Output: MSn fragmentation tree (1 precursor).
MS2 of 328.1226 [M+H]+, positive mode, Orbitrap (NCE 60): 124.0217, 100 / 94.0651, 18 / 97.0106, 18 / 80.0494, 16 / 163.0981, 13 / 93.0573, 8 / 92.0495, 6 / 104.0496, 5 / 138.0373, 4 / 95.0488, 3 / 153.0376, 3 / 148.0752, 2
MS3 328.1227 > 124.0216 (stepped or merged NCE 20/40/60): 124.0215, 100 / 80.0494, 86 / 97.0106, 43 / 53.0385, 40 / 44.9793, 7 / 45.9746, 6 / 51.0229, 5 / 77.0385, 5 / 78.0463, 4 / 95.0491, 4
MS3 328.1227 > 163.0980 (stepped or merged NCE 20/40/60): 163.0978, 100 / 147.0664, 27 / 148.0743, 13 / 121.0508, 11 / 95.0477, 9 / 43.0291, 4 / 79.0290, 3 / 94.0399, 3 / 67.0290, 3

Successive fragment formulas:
C16H18N5OS+ -(C8H7NOS)-> C8H11N4+
Give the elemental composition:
C16H17N5OS
Annotation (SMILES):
CC(C)c1nnc2ccc(SCC(=O)Nc3ccccc3)nn12
